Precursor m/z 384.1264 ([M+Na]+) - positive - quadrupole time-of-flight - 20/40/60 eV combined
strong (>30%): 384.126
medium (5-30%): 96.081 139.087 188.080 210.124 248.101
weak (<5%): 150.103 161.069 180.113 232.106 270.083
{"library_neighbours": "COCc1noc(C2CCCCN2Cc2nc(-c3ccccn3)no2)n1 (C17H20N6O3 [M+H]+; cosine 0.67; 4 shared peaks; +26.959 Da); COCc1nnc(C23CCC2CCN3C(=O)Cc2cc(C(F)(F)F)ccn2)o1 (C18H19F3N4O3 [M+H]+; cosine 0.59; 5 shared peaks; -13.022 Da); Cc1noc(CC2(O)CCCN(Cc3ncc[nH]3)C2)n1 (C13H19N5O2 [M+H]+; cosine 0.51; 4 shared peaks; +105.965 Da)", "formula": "C14H18F3N5O3", "smiles": "COCc1noc(CN2CCCCC2c2nnc(CC(F)(F)F)o2)n1"}
